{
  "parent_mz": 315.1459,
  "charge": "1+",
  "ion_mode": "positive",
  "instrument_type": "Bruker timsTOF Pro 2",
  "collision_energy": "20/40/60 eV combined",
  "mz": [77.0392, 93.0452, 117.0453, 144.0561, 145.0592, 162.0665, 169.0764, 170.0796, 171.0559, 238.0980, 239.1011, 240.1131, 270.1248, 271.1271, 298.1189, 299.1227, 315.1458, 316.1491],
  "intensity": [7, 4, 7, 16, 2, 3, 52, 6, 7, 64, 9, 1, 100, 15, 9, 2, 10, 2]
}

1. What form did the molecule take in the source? [M+H]+
2. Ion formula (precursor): C16H19N4O3+
3. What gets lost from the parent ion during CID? H3N (ammonia) to 298.1189, CH3NO (formamide (or NH3 + CO)) to 270.1248
4. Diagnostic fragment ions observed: 77.0392 = phenyl
5. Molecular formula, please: C16H18N4O3
6. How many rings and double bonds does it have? 10
7. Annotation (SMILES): C1C(OC)CN(c2nccc(Oc3ccccc3)n2)C1C(N)=O
